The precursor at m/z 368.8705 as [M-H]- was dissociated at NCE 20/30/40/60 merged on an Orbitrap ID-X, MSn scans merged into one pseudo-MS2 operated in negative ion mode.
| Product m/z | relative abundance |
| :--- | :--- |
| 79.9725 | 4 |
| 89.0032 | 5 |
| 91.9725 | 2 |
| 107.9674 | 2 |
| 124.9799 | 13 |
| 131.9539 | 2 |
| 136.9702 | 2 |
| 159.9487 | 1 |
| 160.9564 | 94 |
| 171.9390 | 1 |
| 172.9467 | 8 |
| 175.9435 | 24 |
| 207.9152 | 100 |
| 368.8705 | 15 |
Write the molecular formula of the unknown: C12H6Cl4O3S
Fragment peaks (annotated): 207.9152 C6H2Cl2O2S-, 172.9467 C6H2ClO2S-, 160.9564 C6H3Cl2O-, 124.9799 C6H2ClO-, 89.0032 C6HO-
Assigned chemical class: Benzene and substituted derivatives / Phenyl sulfoxides
What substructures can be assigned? phenol, benzene ring, aryl chloride
Write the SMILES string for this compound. Clc1cc(Cl)cc([S+]([O-])c2cc(Cl)cc(Cl)c2O)c1O
So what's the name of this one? Bithionoloxide
